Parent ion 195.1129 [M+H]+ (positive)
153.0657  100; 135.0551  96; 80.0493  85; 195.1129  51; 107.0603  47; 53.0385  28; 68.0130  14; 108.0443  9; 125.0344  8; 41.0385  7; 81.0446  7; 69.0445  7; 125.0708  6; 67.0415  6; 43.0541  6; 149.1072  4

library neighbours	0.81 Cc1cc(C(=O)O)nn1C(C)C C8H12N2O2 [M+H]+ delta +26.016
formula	C10H14N2O2
fragments	153.0657 C7H9N2O2+, 135.0551 C7H7N2O+, 125.0708 C6H9N2O+, 125.0344 C5H5N2O2+, 107.0603 C6H7N2+, 81.0446 C4H5N2+, 69.0445 C3H5N2+, 41.0385 C3H5+
smiles	CC(C)n1ncc(C(=O)O)c1C1CC1
instrument	Orbitrap ID-X, MSn scans merged into one pseudo-MS2
collision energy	stepped or merged NCE 20/30/40/60
